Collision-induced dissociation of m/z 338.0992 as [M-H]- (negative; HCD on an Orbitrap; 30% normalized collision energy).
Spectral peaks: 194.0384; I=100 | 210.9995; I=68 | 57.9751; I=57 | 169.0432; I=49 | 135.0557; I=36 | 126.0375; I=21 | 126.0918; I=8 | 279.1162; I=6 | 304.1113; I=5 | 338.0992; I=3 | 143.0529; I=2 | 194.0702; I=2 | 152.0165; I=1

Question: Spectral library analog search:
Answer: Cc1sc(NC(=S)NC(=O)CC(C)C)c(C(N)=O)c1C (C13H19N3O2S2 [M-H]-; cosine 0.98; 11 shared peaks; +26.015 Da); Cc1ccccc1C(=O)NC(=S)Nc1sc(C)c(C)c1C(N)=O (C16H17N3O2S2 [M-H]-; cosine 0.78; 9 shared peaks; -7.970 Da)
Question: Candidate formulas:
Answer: C13H12F3N7O (+2.8 ppm), C15H21N3O2S2 (-3.1 ppm), C13H15F2N7S (-3.8 ppm), C26H13N (+4.9 ppm); 36 CHNOPSFCl formulas within 5 ppm
Question: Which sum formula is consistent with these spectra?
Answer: C15H21N3O2S2
Question: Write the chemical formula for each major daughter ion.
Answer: 210.9995 C8H7N2OS2-, 169.0432 C7H9N2OS-, 126.0918 C7H12NO-, 126.0375 C6H8NS-, 57.9751 CNS-
Question: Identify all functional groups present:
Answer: amide, thiophene
Question: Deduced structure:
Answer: Cc1sc(NC(=S)NC(=O)C2CCCCC2)c(C(N)=O)c1C
